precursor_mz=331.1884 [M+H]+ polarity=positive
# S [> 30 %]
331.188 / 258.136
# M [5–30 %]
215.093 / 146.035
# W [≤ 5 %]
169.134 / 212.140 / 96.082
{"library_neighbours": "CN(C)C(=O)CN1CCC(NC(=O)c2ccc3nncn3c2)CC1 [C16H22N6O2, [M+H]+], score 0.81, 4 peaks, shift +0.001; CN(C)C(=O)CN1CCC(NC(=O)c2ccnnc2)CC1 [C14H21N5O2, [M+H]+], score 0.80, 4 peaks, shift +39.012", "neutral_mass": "330.1804", "candidate_formulas": "C11H25F3N6S (-0.7 ppm), C16H22N6O2 (+2.1 ppm), C13H28F2N2O3S (+6.8 ppm), C11H20F2N10 (-8.9 ppm), C14H21F3N6 (+9.5 ppm); 37 CHNOPSFCl formulas within 10 ppm", "formula": "C16H22N6O2", "fragments": "258.136 C13H16N5O+; 215.093 C11H11N4O+; 169.134 C9H17N2O+; 146.035 C7H4N3O+", "smiles": "CN(C)C(=O)CN1CCC(NC(=O)c2cnn3ccncc23)CC1", "instrument": "Bruker timsTOF Pro 2", "collision_energy": "20 eV", "ccs": "184.4"}
